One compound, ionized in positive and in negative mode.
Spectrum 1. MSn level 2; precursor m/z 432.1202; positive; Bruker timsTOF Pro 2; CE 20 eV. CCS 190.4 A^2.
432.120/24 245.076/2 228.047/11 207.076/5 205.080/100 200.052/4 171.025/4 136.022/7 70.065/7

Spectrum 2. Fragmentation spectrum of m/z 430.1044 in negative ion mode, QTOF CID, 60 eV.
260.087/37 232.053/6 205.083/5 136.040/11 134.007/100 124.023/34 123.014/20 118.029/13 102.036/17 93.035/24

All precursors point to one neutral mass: 431.1129 from 432.1202 as [M+H]+, 431.1117 from 430.1044 as [M-H]-.
Molecular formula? C21H19F2N3O3S
Which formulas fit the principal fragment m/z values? from the [M-H]- precursor, 136.040 C7H6NO2-; 134.007 C7H4NS-; 118.029 C7H4NO-; 93.035 C6H5O-
Propose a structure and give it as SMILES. O=C(NCC(=O)N1CCCC1c1nc2ccccc2s1)c1ccccc1OC(F)F
